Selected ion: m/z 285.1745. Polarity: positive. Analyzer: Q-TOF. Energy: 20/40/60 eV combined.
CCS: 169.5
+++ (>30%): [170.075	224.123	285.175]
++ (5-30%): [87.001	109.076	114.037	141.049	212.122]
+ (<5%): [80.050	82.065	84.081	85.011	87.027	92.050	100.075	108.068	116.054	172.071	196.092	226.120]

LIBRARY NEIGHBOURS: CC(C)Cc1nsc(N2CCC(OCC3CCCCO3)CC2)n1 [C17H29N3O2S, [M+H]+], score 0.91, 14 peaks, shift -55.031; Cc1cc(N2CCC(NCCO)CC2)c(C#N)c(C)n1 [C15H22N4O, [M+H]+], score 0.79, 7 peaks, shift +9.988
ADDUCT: [M+H]+
NEUTRAL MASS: 284.1671
FORMULA: C13H24N4OS
FRAGMENTS: 224.123 C11H18N3S+; 212.122 C10H18N3S+; 170.075 C7H12N3S+; 141.049 C6H9N2S+; 87.001 C2H3N2S+
SMILES: CC(C)(C)c1nsc(N2CCC(NCCO)CC2)n1
